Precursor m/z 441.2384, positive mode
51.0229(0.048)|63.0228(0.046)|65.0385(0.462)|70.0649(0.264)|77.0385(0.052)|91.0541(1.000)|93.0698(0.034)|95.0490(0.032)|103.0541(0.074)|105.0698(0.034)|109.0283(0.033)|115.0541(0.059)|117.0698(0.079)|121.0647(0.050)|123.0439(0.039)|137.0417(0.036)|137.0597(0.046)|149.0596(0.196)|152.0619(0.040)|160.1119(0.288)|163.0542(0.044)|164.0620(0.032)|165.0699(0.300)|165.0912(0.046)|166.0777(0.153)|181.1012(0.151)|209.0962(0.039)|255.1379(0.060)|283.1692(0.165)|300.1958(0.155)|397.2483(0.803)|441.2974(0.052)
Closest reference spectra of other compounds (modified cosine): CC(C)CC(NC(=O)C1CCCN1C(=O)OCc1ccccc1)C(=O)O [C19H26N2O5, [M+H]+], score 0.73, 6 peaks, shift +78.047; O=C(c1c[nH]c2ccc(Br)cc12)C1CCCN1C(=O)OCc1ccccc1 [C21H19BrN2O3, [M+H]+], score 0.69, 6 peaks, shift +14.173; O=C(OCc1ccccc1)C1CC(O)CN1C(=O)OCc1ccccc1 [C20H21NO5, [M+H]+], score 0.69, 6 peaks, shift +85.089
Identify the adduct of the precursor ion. [M+H]+
Formula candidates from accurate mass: C25H32N2O5 (0.0 ppm), C22H36ClF3O3 (+1.4 ppm), C18H37FN4O3S2 (+4.6 ppm); 51 CHNOPSFCl formulas within 5 ppm
Give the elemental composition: C25H32N2O5
Main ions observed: 397.2483 C24H33N2O3+, 160.1119 C11H14N+, 149.0596 C9H9O2+, 117.0698 C9H9+, 103.0541 C8H7+, 91.0541 C7H7+, 70.0649 C4H8N+, 65.0385 C5H5+
Annotated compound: BENZYL 2-{[2-(3,4-DIETHOXYPHENYL)ETHYL]CARBAMOYL}PYRROLIDINE-1-CARBOXYLATE
What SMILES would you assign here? CCOc1ccc(CCNC(=O)C2CCCN2C(=O)OCc2ccccc2)cc1OCC
Which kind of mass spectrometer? Orbitrap ID-X, MSn scans merged into one pseudo-MS2
CE: NCE 15/20/30/40/60 merged
